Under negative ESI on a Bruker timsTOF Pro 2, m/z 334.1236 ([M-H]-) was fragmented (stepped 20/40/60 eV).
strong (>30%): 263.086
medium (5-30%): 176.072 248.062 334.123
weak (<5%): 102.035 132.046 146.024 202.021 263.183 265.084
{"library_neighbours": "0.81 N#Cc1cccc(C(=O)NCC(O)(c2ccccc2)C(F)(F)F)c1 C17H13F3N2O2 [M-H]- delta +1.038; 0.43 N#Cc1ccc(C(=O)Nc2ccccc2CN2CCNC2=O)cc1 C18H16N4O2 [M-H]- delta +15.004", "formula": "C16H21N3O3S", "fragments": "263.086 C13H15N2O2S-, 248.062 C12H12N2O2S-", "groups": "methoxy, urea, benzene ring, thiazole", "smiles": "n1c(-c2ccc(OC)c(COCC)c2)csc1NC(=O)NCC"}
